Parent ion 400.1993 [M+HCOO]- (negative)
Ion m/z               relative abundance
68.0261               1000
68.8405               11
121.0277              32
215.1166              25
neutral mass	355.2008
formula	C19H25N5O2
fragments	68.0261 C2H2N3-
groups	amide, benzene ring, piperidine
smiles	O=C(CCCn1cncn1)NCc1cccc(C(=O)N2CCCCC2)c1
instrument	Bruker timsTOF Pro 2
collision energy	60 eV
ccs	194.8
